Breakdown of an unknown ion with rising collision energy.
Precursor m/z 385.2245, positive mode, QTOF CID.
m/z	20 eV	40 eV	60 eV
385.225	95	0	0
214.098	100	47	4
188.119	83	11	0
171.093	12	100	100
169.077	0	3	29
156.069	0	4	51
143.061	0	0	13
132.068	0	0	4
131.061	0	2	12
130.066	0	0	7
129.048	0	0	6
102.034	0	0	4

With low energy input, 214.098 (C12H12N3O+) is the prominent product ion; with high energy input, 171.093 (C11H11N2+) is.
Selected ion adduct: [M+H]+
Main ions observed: 214.098 C12H12N3O+; 188.119 C11H14N3+; 171.093 C11H11N2+; 169.077 C11H9N2+; 156.069 C10H8N2+; 143.061 C9H7N2+; 131.061 C8H7N2+
From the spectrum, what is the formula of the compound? C21H28N4O3
Putative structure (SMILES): CC(NC(=O)NCc1nc2ccccc2n1C1CC1)C1CC(C(=O)O)C1(C)C
